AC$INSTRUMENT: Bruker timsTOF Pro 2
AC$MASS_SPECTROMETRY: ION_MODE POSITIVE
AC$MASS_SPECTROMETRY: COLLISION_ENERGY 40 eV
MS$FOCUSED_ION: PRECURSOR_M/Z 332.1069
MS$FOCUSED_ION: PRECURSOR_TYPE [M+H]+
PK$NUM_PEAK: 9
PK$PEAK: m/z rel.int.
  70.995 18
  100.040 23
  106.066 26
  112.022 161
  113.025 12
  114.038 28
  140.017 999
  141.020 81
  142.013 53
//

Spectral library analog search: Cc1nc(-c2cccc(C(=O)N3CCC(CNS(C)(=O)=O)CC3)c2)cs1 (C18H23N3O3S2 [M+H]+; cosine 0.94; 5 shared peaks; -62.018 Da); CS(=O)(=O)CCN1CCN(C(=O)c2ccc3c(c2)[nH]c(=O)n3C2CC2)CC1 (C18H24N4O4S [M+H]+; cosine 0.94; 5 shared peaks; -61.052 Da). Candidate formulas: C16H17N3O3S (+1.7 ppm), C13H18FN3O4S (-1.8 ppm), C13H15F6NO2 (-3.2 ppm), C17H10FN7 (+4.4 ppm); 67 CHNOPSFCl formulas within 10 ppm. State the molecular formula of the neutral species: C16H17N3O3S. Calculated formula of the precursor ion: C16H18N3O3S+. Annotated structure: Cc1nc(C)c(C(=O)Nc2ccc(CN3CCOC3=O)cc2)s1.
